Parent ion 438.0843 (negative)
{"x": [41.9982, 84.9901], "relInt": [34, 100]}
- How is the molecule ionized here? [M+Cl]-
- Formula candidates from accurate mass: C13H22ClF3N5O2P (-0.7 ppm), C20H16F3N3O3 (+1.3 ppm), C14H27ClNO8P (-3.4 ppm); 80 CHNOPSFCl formulas within 5 ppm
- Which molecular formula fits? C20H16F3N3O3
- Which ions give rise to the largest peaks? 84.9901 CF3O-, 41.9982 CNO-
- Determine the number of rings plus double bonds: 13
- Which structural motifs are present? amide; lactam; benzene ring; indole; piperazine; trifluoromethyl
- Report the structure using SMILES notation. O=C1NCCN(C(=O)c2ccc3cc[nH]c3c2)C1c1ccc(OC(F)(F)F)cc1
- Which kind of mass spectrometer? Orbitrap ID-X
- CE: 60% (normalized)
